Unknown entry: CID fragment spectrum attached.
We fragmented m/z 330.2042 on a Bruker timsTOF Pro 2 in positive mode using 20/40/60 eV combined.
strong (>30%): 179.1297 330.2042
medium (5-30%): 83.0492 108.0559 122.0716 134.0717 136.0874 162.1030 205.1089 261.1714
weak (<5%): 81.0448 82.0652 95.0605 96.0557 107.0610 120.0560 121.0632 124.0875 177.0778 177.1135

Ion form [M+H]+; neutral M computed as 330.2042 - 1.0073 = 329.1969.
For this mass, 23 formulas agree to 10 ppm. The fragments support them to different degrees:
C18H26F3NO +0.8 ppm, 96%
C16H23N7O +1.6 ppm, 100%
C20H27NO3 -6.6 ppm, 96%
No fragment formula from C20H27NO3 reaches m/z 95.0605, yet C16H23N7O explains it as C5H7N2+.
best_formula=C16H23N7O ppm_error=+1.6 rdbe=9
Fragment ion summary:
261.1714 C14H21N4O+, loss of C2H3N3
205.1089 C10H13N4O+, loss of C6H11N3
179.1297 C9H15N4+, loss of C7H9N3O
136.0874 C7H10N3+, loss of C9H14N4O
134.0717 C7H8N3+, loss of C9H16N4O
122.0716 C6H8N3+, loss of C10H16N4O
108.0559 C5H6N3+, loss of C11H18N4O
Pieces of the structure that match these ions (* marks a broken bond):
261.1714 *C(C(=O)N1CCCN(c2cccnn2)CC1)C(C)C
205.1089 *C(=O)N1CCCN(c2cccnn2)CC1
179.1297 *N1CCCN(c2cccnn2)CC1
122.0716 *C(C(C)C)n1cncn1
So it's CC(C)C(C(=O)N1CCCN(c2cccnn2)CC1)n1cncn1, which fits C16H23N7O.
